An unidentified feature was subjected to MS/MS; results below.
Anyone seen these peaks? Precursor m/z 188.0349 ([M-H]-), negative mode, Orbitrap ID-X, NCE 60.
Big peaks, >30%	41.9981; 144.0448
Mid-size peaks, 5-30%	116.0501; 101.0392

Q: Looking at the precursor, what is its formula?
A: C10H6NO3-
Q: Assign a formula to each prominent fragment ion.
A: 144.0448 C9H6NO-; 116.0501 C8H6N-; 41.9981 CNO-
Q: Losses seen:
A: CO2 (carbon dioxide) to 144.0448
Q: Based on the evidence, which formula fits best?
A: C10H7NO3
Q: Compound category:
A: Organoheterocyclic compounds > Isoquinolines and derivatives
Q: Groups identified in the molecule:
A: carboxylic acid, benzene ring, pyridine
Q: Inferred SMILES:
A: O=C(O)c1c[nH]c(=O)c2ccccc12
